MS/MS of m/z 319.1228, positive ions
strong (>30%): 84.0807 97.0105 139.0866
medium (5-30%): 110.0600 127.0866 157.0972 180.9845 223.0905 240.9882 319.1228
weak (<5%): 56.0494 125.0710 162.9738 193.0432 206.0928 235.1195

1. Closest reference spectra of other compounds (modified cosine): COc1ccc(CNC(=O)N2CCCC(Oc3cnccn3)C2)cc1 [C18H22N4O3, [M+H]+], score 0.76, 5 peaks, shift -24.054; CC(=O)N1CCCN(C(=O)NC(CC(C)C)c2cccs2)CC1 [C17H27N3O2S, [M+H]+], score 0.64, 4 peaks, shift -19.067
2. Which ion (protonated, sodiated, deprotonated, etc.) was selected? [M+H]+
3. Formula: C15H18N4O2S
4. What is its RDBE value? 9
5. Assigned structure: C(=O)(NCc1cccs1)N1CCC(Oc2cnccn2)CC1
6. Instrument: Orbitrap ID-X
7. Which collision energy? NCE 15%
